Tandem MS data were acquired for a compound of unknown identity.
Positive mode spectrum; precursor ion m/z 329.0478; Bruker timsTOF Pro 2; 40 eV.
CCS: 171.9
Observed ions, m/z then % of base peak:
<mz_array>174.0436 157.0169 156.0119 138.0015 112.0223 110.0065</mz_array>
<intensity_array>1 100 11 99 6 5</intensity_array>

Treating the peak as [M+H]+ leaves a neutral of 329.0478 - 1.0073 = 328.0405 Da.
Accurate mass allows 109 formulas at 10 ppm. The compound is C12H13ClN4O3S (+2.5 ppm, 8 rings plus double bonds).
How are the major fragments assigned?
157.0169 C6H6ClN2O+, loss of C6H8N2O2S
156.0119 C6H6NO2S+, loss of C6H8ClN3O
138.0015 C6H4NOS+, loss of C6H10ClN3O2
112.0223 C5H6NS+, loss of C7H8ClN3O3
110.0065 C5H4NS+, loss of C7H10ClN3O3
Candidate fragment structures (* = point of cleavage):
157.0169 *C(=O)c1nn(C)c(C)c1Cl
156.0119 *CCc1nc(C(=O)O)cs1
138.0015 *CCc1nc(C(*)=O)cs1
112.0223 *CCc1nc(*)cs1
The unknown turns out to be 2-{2-[(4-chloro-1,5-dimethyl-1H-pyrazol-3-yl)formamido]ethyl}-1,3-thiazole-4-carboxylic acid; its formula is C12H13ClN4O3S and its SMILES is Cc1c(Cl)c(C(=O)NCCc2nc(C(=O)O)cs2)nn1C.
